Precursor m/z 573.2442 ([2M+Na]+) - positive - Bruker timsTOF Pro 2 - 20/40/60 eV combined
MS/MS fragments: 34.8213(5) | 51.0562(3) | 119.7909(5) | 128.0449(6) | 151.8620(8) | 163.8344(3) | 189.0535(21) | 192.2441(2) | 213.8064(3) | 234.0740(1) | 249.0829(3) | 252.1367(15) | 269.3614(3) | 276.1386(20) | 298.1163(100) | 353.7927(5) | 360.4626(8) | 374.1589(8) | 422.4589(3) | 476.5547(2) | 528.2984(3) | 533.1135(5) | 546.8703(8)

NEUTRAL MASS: 275.1270
FORMULA: C14H17N3O3
FRAGMENTS: 298.1163 C14H17N3NaO3+
SMILES: COc1ccnc(Cn2cnc(C)c(C)c2=O)c1OC
